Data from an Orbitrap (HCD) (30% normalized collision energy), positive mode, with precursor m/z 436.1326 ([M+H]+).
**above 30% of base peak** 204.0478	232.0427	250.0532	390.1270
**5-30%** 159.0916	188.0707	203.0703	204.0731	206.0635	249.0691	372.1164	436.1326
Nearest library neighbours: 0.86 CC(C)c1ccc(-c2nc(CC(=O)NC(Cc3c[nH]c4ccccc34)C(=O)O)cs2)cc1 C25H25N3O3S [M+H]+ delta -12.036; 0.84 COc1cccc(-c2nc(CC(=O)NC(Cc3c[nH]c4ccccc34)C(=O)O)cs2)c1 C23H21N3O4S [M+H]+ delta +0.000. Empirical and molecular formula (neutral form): C23H21N3O4S. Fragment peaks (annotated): 390.1270 C22H20N3O2S+, 232.0427 C12H10NO2S+, 204.0478 C11H10NOS+. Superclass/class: Organic acids and derivatives / Carboxylic acids and derivatives. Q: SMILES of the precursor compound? COc1ccccc1-c1nc(CC(=O)NC(Cc2c[nH]c3ccccc23)C(=O)O)cs1. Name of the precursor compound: (2S)-3-(1H-indol-3-yl)-2-{2-[2-(2-methoxyphenyl)-1,3-thiazol-4-yl]acetamido}propanoic acid.
